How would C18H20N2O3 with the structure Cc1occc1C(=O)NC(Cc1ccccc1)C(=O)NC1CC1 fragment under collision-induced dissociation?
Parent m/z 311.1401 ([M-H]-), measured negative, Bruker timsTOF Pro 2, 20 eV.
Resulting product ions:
82.029 3
124.041 49
133.066 5
159.082 5
186.092 100
311.141 26
